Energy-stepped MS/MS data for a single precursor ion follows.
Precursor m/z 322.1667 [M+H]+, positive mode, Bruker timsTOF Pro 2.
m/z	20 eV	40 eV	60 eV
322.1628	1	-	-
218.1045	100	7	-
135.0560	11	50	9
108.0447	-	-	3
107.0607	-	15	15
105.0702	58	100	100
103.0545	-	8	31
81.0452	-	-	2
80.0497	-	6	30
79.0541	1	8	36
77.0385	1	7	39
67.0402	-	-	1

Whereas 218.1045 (C10H12N5O+) is the most intense fragment under gentle conditions, 105.0702 (C8H9+) prevails under harsh ones.
{"formula": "C18H19N5O", "name": "3-cyclopropyl-N-[1-(1-phenylethyl)-1H-pyrazol-4-yl]-1H-pyrazole-4-carboxamide", "smiles": "CC(c1ccccc1)n1cc(NC(=O)c2c[nH]nc2C2CC2)cn1"}
